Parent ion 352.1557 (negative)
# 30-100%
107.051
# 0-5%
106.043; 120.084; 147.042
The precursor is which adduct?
[M-H]-
What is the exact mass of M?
353.1627
Formula:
C21H23NO4
Moieties:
carboxylic acid, amide, benzene ring, piperidine
Tentative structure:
Cc1ccc(OCC(=O)N2CCC(C(=O)O)(c3ccccc3)CC2)cc1
Instrument:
Bruker timsTOF Pro 2
CE:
40 eV
Collision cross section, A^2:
191.5
